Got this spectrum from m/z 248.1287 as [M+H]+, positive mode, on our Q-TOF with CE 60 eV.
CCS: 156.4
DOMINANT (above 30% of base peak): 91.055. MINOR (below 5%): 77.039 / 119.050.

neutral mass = 247.1208
candidate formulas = C7H17N7OS (-0.4 ppm), C14H17NO3 (+2.3 ppm), C9H17F4NO2 (+7.6 ppm), C7H14FN7O2 (+8.6 ppm); 9 CHNOPSFCl formulas within 10 ppm
formula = C14H17NO3
precursor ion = C14H18NO3+
fragments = 119.050 C8H7O+, 91.055 C7H7+
diagnostic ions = 77.039 = phenyl
smiles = Cc1cccc(C(=O)NC2CCC(C(=O)O)C2)c1
